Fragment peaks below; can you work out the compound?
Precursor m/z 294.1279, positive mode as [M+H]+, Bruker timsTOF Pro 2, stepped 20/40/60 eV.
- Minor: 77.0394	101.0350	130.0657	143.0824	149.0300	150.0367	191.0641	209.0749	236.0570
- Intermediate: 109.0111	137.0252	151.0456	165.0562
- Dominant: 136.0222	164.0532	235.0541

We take [M+H]+, so the intact neutral weighs 294.1279 - 1.0073 = 293.1206 Da.
Q: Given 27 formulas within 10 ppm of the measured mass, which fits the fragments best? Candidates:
C14H19N3O2S +2.8 ppm, 93%
C13H21ClFNO3 +4.2 ppm, 15%
C12H21FNO4P +4.8 ppm, 21%
C9H20ClN7S +5.7 ppm, 20%
C9H17F2N7S -9.5 ppm, 73%
The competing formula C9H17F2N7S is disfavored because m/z 143.0824, explained by C14H19N3O2S as C6H11N2O2+, is not a subformula ion of it.
Formula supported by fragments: C14H19N3O2S, +2.8 ppm, RDBE 7.
Identify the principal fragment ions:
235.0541 C11H11N2O2S+, loss of C3H9N
209.0749 C10H13N2OS+, loss of C4H7NO
164.0532 C9H10NS+, loss of C5H10N2O2
151.0456 C8H9NS+, loss of C6H11N2O2
149.0300 C8H7NS+, loss of C6H13N2O2
143.0824 C6H11N2O2+, loss of C8H9NS
136.0222 C7H6NS+, loss of C7H14N2O2
130.0657 C9H8N+, loss of C5H12N2O2S
109.0111 C6H5S+, loss of C8H15N3O2
Proposed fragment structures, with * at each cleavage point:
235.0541 *C(=O)NC(=O)CN1CCSc2ccccc21
209.0749 *NC(=O)CN1CCSc2ccccc21
164.0532 *CN1CCSc2ccccc21
151.0456 *N1CCSc2ccccc21
Best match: CC(C)NC(=O)NC(=O)CN1CCSc2ccccc21 [C14H19N3O2S]
